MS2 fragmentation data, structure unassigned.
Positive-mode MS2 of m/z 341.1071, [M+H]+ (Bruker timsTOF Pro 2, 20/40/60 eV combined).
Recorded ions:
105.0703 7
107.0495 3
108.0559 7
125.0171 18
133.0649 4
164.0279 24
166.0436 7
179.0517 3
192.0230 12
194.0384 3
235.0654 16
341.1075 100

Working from [M+H]+: M = 341.1071 - 1.0073 = 340.0998 Da.
Within 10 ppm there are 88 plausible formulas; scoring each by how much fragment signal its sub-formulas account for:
C10H16N10S2 -0.8 ppm, 100%
C11H15F3N4O5 +1.1 ppm, 100%
C17H16N4O2S +1.3 ppm, 100%
C12H17ClN8S +3.8 ppm, 100%
C14H14F2N4O4 +4.4 ppm, 100%
Candidates C17H16N4O2S and C10H16N10S2 share identical fragment coverage; final call C17H16N4O2S (+1.3 ppm, RDBE 12).
Interpreting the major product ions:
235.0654 C10H11N4OS+, loss of C7H6O
192.0230 C8H6N3OS+, loss of C9H11NO
166.0436 C7H8N3S+, loss of C10H9NO2
164.0279 C7H6N3S+, loss of C10H11NO2
133.0649 C9H9O+, loss of C8H8N4OS
125.0171 C5H5N2S+, loss of C12H12N2O2
105.0703 C8H9+, loss of C9H8N4O2S
The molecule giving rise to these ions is C1COc2ccccc2CN1C(=O)c1cnc(-c2cnn(C)c2)s1 (C17H16N4O2S).
